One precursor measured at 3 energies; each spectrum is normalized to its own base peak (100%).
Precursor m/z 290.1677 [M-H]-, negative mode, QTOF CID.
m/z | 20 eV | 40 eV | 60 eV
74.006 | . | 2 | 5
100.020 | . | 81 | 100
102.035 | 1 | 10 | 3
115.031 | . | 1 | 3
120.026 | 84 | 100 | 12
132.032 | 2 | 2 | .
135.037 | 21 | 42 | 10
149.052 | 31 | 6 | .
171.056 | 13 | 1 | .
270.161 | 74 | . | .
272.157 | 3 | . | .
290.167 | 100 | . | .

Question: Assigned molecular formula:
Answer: C16H22FN3O
Question: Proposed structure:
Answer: CC1CCN(CC(O)CNc2ccc(C#N)cc2F)CC1
